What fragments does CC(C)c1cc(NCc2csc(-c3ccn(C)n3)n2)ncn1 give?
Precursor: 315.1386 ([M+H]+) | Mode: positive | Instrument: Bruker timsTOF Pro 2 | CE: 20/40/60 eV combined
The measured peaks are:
**low [up to 5%]** 138.1033 [C7H12N3+]
**mid [5 to 30%]** 70.9954, 108.0564 [C5H6N3+], 180.0407
**high [over 30%]** 178.0442 [C8H8N3S+], 315.1391 [C15H19N6S+]
Collision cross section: 177.1
